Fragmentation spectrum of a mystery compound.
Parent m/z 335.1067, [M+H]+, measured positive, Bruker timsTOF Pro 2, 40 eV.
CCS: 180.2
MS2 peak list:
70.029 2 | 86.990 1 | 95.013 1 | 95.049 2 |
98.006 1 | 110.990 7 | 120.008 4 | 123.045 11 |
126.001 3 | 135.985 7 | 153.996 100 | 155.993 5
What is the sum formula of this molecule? C16H18N2O4S
Identify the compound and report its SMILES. C(=O)(Nc1cc(OC)ccc1OC(C)C)c1cc(C(N)=O)cs1
